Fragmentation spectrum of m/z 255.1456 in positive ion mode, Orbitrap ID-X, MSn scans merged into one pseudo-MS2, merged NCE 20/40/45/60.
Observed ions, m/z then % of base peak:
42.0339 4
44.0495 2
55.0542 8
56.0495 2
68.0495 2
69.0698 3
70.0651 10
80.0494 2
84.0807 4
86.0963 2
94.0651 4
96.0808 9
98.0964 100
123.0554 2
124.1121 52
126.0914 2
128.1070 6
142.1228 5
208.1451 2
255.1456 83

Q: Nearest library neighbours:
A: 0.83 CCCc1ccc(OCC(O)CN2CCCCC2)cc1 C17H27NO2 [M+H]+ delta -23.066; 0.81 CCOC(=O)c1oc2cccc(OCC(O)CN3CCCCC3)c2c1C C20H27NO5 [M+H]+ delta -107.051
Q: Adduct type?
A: [M+H]+
Q: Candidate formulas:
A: C11H18N4O3 (+1.7 ppm), C9H20F2N4S (+2.6 ppm), C9H23N2O4P (-4.8 ppm); 4 CHNOPSFCl formulas within 5 ppm
Q: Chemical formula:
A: C11H18N4O3
Q: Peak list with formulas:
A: 124.1121 C8H14N+, 98.0964 C6H12N+, 96.0808 C6H10N+, 70.0651 C4H8N+, 55.0542 C4H7+
Q: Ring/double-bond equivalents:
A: 5
Q: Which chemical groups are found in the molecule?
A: alcohol, tertiary amine, nitro, piperidine, imidazole
Q: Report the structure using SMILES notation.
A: O=[N+]([O-])c1nccn1CC(O)CN1CCCCC1
Q: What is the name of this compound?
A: Pimonidazole
